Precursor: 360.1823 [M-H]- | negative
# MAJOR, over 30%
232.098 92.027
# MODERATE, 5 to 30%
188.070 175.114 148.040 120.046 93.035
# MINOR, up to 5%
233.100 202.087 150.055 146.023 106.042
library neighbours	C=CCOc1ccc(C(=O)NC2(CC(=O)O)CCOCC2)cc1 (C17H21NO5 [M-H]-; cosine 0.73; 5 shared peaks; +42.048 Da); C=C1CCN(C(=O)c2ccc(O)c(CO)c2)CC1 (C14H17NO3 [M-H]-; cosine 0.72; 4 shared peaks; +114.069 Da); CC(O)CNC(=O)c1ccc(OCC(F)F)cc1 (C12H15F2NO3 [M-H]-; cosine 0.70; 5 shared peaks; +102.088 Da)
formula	C20H27NO5
precursor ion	C20H26NO5-
fragments	232.098 C13H14NO3-; 202.087 C12H12NO2-; 175.114 C12H15O-; 148.040 C8H6NO2-; 120.046 C7H6NO-; 106.042 C7H6O-; 93.035 C6H5O-; 92.027 C6H4O-
smiles	O=C(O)CN(C(=O)c1cccc(OC2CCCCC2)c1)C1CCOCC1
instrument	Bruker timsTOF Pro 2
collision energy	60 eV
ccs	190.2
